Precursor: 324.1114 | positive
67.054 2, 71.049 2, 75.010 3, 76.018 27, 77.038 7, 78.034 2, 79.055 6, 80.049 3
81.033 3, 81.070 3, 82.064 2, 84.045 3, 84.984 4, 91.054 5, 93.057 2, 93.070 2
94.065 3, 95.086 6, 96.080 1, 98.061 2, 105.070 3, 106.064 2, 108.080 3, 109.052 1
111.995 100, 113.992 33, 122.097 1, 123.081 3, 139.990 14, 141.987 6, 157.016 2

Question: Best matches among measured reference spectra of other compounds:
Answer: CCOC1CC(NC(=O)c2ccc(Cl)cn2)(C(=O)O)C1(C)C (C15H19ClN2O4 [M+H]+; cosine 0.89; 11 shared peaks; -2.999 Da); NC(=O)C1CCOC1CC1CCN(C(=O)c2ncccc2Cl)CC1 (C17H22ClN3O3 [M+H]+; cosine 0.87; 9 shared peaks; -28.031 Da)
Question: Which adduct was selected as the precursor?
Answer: [M+H]+
Question: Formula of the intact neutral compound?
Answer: C15H18ClN3O3
Question: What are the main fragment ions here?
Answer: 139.990 C6H3ClNO+; 111.995 C5H3ClN+; 79.055 C6H7+; 77.038 C6H5+; 76.018 C5H2N+
Question: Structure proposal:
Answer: O=C1CCC(NC(=O)c2cncc(Cl)c2)C(C2CCCO2)N1
Question: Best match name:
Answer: 5-chloro-N-[6-oxo-2-(oxolan-2-yl)piperidin-3-yl]pyridine-3-carboxamide
Question: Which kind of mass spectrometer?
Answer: Bruker timsTOF Pro 2
Question: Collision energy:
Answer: 60 eV
Question: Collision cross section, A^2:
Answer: 181.2
